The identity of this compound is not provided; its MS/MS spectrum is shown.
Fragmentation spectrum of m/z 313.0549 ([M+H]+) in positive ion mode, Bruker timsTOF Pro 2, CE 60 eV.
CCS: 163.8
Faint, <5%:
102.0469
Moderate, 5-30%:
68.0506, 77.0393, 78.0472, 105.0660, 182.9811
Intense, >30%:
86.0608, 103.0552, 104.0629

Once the [M+H]+ adduct is accounted for, M = 313.0549 - 1.0073 = 312.0476 Da.
Allowing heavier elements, C13H17BrN2O2 fits at +0.9 ppm (RDBE 6).
Product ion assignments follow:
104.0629 C8H8+, loss of C5H10BrN2O2
103.0552 C8H7+, loss of C5H11BrN2O2
86.0608 C4H8NO+, loss of C9H10BrNO
78.0472 C6H6+, loss of C7H12BrN2O2
77.0393 C6H5+, loss of C7H13BrN2O2; phenyl
Which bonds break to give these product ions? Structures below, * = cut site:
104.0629 *c1ccccc1C(*)C
103.0552 *c1ccccc1C(*)C
86.0608 *C1CC(O)CN1
78.0472 *c1ccccc1*
Formula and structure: C13H17BrN2O2; N1CC(O)CC1C(=O)NC(C)c1ccccc1Br
Why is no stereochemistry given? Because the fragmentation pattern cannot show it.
